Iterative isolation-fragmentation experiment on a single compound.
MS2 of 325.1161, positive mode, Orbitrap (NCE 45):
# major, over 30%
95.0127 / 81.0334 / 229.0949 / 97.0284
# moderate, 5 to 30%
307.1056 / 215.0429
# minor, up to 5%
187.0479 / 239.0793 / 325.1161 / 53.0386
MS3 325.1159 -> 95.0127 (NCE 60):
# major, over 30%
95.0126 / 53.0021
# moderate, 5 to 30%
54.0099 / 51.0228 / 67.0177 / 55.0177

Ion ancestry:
C16H16F3N2O2+ -(C11H13F3N2)-> C5H3O2+
Determine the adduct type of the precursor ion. [M+H]+
From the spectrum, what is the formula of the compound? C16H15F3N2O2
Proposed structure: c1coc(C(=O)Nc2cc(C(F)(F)F)ccc2N2CCCC2)c1
What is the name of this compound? N-[2-(1-pyrrolidinyl)-5-(trifluoromethyl)phenyl]-2-furamide
